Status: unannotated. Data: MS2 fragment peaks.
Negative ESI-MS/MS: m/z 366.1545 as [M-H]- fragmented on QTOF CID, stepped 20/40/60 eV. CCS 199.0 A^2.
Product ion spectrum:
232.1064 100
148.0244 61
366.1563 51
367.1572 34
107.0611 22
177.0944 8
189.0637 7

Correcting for [M-H]-, the parent compound comes out at 366.1545 + 1.0073 = 367.1618 Da.
Of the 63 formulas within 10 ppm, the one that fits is C17H20F3N5O (-0.6 ppm, RDBE 9).
Given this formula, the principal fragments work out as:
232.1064 C10H13F3N3-, loss of C7H6N2O
189.0637 C8H8F3N2-, loss of C9H11N3O
107.0611 C6H7N2-, loss of C11H12F3N3O
Fragmentation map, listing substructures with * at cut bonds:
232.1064 *N(C)CC1CCc2nc(C(F)(F)F)cn2C1
189.0637 *C1CCc2nc(C(F)(F)F)cn2C1
107.0611 *Nc1ccnc(C)c1
Identified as 3-methyl-1-(2-methylpyridin-4-yl)-3-{[2-(trifluoromethyl)-5H,6H,7H,8H-imidazo[1,2-a]pyridin-6-yl]methyl}urea (C17H20F3N5O); SMILES: N(C(=O)N(C)CC1CCc2nc(C(F)(F)F)cn2C1)c1ccnc(C)c1
